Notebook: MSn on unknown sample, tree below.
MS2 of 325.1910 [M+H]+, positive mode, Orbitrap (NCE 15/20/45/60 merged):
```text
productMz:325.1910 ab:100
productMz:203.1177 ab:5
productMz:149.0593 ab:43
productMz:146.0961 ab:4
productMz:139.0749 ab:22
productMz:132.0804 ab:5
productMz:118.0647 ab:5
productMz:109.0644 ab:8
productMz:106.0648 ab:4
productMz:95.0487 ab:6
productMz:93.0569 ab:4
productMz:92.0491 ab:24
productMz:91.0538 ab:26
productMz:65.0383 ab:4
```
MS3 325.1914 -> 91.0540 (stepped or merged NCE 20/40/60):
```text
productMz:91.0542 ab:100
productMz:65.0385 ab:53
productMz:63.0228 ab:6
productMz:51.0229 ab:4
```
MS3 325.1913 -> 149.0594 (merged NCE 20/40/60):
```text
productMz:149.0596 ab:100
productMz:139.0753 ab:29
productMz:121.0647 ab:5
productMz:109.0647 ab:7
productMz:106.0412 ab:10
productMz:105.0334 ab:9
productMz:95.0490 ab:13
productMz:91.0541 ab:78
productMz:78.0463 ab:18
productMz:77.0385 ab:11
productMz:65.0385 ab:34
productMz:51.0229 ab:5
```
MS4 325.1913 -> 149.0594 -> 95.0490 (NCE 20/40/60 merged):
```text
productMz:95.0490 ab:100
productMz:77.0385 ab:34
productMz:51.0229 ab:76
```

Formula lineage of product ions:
C20H25N2O2+ -(C13H18N2O2)-> C7H7+
C20H25N2O2+ -(C11H16N2)-> C9H9O2+ -(C3H2O)-> C6H7O+
formula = C20H24N2O2
smiles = COc1cc(C(=O)N2CCC(Cc3cccnc3)CC2)ccc1C
